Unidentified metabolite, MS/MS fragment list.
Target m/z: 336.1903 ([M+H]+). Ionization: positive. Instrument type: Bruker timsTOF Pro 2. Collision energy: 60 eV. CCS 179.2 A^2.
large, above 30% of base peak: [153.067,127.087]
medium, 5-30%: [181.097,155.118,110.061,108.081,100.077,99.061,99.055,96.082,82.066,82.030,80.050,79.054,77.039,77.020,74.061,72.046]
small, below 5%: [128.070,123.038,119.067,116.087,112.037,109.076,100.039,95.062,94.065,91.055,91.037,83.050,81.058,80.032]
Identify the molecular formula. C15H24F3N3O2. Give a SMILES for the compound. C(C)C(C)C(NC(=O)N1CC(NC(=O)C2CCC2)C1)C(F)(F)F.
